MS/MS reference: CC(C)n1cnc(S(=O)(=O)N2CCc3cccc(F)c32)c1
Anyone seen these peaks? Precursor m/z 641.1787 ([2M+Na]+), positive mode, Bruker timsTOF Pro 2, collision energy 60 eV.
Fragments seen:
peak 133.0743 100 C6H10N2Na+, peak 134.0733 3, peak 196.0280 7, peak 197.0351 11 C6H10N2NaO2S+
CCS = 244.0
